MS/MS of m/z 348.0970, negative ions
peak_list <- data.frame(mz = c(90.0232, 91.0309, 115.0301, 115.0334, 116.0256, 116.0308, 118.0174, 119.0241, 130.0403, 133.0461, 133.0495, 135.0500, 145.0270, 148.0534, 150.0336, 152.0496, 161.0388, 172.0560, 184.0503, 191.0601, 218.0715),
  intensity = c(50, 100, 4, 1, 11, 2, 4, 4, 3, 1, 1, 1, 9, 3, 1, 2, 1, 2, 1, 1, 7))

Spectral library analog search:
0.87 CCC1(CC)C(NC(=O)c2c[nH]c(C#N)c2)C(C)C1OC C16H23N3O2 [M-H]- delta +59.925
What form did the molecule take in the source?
[M-H]-
Which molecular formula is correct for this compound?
C17H14F3N3O2
Write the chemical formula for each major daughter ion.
218.0715 C14H8N3-; 145.0270 C7H4F3-; 116.0256 C6H2N3-
Give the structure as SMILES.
N#Cc1c[nH]c(C(=O)N2CC(O)CC2c2ccccc2C(F)(F)F)c1
Instrument:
Bruker timsTOF Pro 2
Energy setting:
60 eV
Collision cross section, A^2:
175.9
